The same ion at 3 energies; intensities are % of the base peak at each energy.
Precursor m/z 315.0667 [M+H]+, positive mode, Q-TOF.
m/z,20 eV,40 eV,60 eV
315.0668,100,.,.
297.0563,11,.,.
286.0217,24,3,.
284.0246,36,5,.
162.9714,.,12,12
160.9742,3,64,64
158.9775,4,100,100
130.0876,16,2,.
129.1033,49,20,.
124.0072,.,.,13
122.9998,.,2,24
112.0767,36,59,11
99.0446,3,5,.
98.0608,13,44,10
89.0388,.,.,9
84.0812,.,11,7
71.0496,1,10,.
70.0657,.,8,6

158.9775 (C7H5Cl2+) becomes the base peak at high energy, while 315.0668 (C14H17Cl2N2O2+) holds that role at low energy.
Question: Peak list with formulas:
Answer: 297.0563 C14H15Cl2N2O+, 284.0246 C13H12Cl2NO2+, 158.9775 C7H5Cl2+, 129.1033 C6H13N2O+, 124.0072 C7H5Cl+, 122.9998 C7H4Cl+, 112.0767 C6H10NO+, 98.0608 C5H8NO+
Question: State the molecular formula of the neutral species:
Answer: C14H16Cl2N2O2
Question: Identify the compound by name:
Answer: 2-(2,5-dichlorophenyl)-N-(1-methyl-6-oxopiperidin-3-yl)acetamide
Question: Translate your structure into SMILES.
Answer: CN1CC(NC(=O)Cc2cc(Cl)ccc2Cl)CCC1=O
